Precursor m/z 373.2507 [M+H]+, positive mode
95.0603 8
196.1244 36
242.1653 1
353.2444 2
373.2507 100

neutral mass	372.2438
formula	C20H29FN6
fragments	196.1244 C10H15FN3+; 95.0603 C5H7N2+
groups	tertiary amine, pyrrolidine, imidazole, pyrimidine
smiles	Cc1nc2c(c(N(C)CC3CC(F)CN3Cc3nccn3C)n1)CCCC2
instrument	Orbitrap ID-X
collision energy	NCE 20
